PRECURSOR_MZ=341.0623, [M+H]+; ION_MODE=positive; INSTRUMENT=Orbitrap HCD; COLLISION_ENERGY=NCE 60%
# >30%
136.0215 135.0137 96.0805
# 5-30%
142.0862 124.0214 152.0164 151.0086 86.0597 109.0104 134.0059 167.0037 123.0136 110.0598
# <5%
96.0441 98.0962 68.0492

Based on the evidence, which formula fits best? C14H16N2O4S2. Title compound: 2-ethyl-1-{thieno[3,2-b]pyridine-6-sulfonyl}pyrrolidine-3-carboxylic acid. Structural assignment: CCC1C(C(=O)O)CCN1S(=O)(=O)c1cnc2ccsc2c1.
